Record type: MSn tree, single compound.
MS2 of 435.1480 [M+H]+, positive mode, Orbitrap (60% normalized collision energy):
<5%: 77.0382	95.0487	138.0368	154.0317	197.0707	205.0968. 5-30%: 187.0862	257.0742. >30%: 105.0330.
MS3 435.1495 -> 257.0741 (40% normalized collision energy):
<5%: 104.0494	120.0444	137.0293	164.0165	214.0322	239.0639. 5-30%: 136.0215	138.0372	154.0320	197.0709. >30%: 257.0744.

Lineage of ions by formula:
C23H23N4O3S+ -(C9H10N2O2)-> C14H13N2OS+
{"formula": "C23H22N4O3S", "smiles": "O=C(CNC(=O)c1ccccc1)NCCSc1ccc(C(=O)Nc2ccccc2)cn1", "name": "N-PHENYL-6-({2-[2-(PHENYLFORMAMIDO)ACETAMIDO]ETHYL}SULFANYL)PYRIDINE-3-CARBOXAMIDE"}
